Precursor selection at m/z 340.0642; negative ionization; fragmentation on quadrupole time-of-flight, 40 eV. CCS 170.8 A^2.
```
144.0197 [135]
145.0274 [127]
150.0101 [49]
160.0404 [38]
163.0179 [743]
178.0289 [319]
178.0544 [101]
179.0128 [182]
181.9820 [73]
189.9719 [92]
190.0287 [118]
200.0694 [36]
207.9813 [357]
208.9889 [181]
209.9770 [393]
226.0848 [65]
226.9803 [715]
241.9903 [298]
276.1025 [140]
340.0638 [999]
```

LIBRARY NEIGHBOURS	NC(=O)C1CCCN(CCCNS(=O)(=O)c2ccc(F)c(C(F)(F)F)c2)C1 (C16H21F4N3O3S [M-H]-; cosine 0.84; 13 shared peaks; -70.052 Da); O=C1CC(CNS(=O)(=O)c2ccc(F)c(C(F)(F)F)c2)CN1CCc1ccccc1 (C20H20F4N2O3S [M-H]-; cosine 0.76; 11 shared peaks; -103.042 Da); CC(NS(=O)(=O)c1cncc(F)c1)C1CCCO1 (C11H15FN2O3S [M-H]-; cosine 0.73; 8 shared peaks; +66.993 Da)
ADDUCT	[M-H]-
CANDIDATE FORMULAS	C13H15F4NO3S (+1.8 ppm), C11H12F5N5S (-5.5 ppm), C9H20N5O3PS2 (-8.9 ppm), C8H14Cl2FN9O (+9.5 ppm); 93 CHNOPSFCl formulas within 10 ppm
FORMULA	C13H15F4NO3S
FRAGMENTS	241.9903 C7H4F4NO2S-; 209.9770 C7H2F4OS-; 208.9889 C7H4F3O2S-; 207.9813 C7H3F3O2S-; 178.0544 C6H12NO3S-; 163.0179 C7H3F4-; 145.0274 C7H4F3-; 144.0197 C7H3F3-
SMILES	O=S(=O)(NCC1CCCOC1)c1ccc(F)c(C(F)(F)F)c1
